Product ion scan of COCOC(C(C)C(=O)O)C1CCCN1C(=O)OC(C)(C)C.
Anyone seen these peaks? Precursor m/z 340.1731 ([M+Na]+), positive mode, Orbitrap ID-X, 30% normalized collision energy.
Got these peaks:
178.084/15 208.094/37 222.110/100 240.121/51
252.085/9 284.111/31
